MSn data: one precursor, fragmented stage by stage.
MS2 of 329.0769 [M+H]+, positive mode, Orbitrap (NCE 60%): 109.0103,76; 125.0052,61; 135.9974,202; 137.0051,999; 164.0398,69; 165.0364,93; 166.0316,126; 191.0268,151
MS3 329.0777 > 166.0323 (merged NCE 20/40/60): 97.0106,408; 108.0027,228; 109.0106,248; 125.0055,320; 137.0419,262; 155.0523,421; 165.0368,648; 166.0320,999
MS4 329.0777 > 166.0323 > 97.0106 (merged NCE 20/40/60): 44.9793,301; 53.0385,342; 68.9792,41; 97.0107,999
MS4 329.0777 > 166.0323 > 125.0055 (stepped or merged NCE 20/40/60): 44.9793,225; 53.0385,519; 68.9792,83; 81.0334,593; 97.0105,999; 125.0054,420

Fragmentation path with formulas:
C17H17N2OS2+ -(C9H9NS)-> C8H8NOS+ -(C2H3N)-> C6H5OS+
1. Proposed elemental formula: C17H16N2OS2
2. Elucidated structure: CCSc1cccc(C(=O)Nc2ccc3nc(C)sc3c2)c1
